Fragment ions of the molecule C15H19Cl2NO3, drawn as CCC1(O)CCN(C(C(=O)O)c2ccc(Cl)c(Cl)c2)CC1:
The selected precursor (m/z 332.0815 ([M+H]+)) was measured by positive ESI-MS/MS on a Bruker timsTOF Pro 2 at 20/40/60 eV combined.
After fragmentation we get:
332.082 (100), 111.000 (33), 174.972 (32), 202.967 (24), 146.977 (20), 231.994 (11), 314.073 (9), 112.112 (8)
CCS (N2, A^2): 177.3
